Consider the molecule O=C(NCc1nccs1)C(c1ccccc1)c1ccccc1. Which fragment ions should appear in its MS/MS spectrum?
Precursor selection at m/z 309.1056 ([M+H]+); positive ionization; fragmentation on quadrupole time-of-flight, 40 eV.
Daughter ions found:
167.0862 999 C13H11+
165.0707 192 C13H9+
152.0626 172
98.0068 149 C4H4NS+
115.0332 44 C4H7N2S+
CCS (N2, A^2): 174.8
